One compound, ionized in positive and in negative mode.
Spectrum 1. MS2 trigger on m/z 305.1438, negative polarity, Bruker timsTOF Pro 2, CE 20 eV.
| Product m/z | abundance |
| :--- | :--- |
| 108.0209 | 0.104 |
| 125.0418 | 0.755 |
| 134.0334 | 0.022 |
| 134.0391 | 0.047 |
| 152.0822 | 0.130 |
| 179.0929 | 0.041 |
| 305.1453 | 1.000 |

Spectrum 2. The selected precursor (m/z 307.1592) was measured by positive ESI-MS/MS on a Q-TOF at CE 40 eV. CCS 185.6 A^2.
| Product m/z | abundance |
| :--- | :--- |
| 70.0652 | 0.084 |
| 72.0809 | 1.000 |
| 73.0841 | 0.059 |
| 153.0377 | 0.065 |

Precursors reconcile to 306.1511 from 305.1438 as [M-H]-; 306.1519 from 307.1592 as [M+H]+.
Formula	C15H22N4OS
Fragments	from the [M-H]- precursor, 179.0929 C8H11N4O-, 152.0822 C7H10N3O-, 125.0418 C7H9S-, 108.0209 C4H2N3O-
Smiles	CCc1sc(C(=O)Nc2cnn(CCN(C)C)c2)cc1C
Name	N-{1-[2-(dimethylamino)ethyl]-1H-pyrazol-4-yl}-5-ethyl-4-methylthiophene-2-carboxamide
